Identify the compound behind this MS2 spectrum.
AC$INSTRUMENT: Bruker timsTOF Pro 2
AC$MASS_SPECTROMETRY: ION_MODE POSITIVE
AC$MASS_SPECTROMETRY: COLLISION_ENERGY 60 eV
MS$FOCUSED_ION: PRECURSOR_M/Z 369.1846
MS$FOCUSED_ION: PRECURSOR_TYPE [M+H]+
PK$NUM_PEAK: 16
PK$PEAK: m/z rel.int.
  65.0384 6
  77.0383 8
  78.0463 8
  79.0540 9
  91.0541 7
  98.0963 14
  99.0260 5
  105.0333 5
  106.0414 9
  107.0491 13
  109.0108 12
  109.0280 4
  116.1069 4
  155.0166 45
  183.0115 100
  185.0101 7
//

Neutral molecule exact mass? 368.1770
Fragment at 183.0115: C8H7O3S+
Product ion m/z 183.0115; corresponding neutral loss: C10H22N2O
Determine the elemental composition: C18H28N2O4S
Double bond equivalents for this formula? 6
What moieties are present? amide, tertiary amine, benzene ring, morpholine
Identify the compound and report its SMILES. c1(S(C)(=O)=O)cccc(C(=O)NCC(C)(C)N2CC(C)OC(C)C2)c1
